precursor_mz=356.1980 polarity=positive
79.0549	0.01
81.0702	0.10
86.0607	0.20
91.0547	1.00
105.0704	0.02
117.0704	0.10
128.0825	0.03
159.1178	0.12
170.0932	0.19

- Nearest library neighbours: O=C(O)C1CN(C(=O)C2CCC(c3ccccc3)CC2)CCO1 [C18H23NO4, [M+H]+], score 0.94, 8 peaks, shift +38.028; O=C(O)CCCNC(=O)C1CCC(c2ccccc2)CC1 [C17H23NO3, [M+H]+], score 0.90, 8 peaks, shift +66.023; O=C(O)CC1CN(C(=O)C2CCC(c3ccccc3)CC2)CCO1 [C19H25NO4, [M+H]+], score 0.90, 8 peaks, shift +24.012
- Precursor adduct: [M+H]+
- State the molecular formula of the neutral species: C20H25N3O3
- Give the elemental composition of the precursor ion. C20H26N3O3+
- Diagnostic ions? 91.0547 = benzyl/tropylium
- Give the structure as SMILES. C1CN(C(=O)C2CCC(c3ccccc3)CC2)CC(c2noc(C)n2)O1
- Instrument: Bruker timsTOF Pro 2
- Collision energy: 40 eV
- Collision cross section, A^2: 190.3
